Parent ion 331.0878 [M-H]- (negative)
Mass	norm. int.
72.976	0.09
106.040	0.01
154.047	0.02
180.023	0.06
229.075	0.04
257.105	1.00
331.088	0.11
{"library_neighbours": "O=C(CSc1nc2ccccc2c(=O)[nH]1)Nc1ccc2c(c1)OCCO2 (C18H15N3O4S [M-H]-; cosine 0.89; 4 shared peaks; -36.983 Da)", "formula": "C15H16N4O3S", "smiles": "Cc1cc(N)nc(SCC(=O)Nc2ccc3c(c2)OCCO3)n1", "instrument": "Bruker timsTOF Pro 2", "collision_energy": "20 eV", "ccs": "181.0"}
